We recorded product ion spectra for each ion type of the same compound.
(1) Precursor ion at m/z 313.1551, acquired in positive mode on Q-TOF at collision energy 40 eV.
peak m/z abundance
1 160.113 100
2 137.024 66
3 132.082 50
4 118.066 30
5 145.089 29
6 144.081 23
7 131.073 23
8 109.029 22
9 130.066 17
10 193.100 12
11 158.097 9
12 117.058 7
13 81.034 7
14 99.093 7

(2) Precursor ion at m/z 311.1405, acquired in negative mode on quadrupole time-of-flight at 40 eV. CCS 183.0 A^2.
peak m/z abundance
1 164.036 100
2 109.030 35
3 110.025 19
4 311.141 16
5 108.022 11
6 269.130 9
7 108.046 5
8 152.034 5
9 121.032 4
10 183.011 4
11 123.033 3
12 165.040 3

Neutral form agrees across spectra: 312.1478 from 313.1551 as [M+H]+, 312.1478 from 311.1405 as [M-H]-.
Formula	C18H20N2O3
Fragments	from the [M-H]- precursor, 269.130 C16H17N2O2-, 164.036 C8H6NO3-, 109.030 C6H5O2-, 108.046 C6H6NO-, 108.022 C6H4O2-
Smiles	CN1CCC(CNC(=O)c2cc(O)cc(O)c2)c2ccccc21
